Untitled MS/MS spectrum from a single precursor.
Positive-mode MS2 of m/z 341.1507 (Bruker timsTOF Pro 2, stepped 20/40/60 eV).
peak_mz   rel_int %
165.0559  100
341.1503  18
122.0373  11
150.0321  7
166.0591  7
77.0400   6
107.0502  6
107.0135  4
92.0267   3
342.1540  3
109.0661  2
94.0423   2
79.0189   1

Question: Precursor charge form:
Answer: [M+H]+
Question: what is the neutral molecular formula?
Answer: C19H20N2O4
Question: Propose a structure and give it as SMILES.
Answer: COc1ccc(OC)c(C(=O)N2CCCc3c(C(N)=O)cccc32)c1
